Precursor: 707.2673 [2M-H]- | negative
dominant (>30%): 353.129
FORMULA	C23H18N2O2
RDBE	16
INSTRUMENT	Bruker timsTOF Pro 2
COLLISION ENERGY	20/40/60 eV combined
CCS	281.0
